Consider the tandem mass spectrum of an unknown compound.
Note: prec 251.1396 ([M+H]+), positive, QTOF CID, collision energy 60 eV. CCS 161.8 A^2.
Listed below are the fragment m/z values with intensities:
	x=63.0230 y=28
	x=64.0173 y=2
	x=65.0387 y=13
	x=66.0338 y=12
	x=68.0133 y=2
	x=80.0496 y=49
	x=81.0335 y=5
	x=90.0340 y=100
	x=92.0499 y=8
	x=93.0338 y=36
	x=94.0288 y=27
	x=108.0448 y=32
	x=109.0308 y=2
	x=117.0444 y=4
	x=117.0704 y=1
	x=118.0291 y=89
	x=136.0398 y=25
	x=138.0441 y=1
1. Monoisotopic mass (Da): 250.1317
2. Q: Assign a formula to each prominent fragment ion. 136.0398 C7H6NO2+, 118.0291 C7H4NO+, 108.0448 C6H6NO+, 94.0288 C5H4NO+, 92.0499 C6H6N+, 90.0340 C6H4N+, 81.0335 C5H5O+, 80.0496 C5H6N+
3. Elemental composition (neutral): C13H18N2O3
4. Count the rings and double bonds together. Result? 6
5. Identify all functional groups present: carboxylic acid; amide; pyridine
6. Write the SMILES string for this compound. Cc1nc(C(=O)NC(C)C(C)C)ccc1C(=O)O
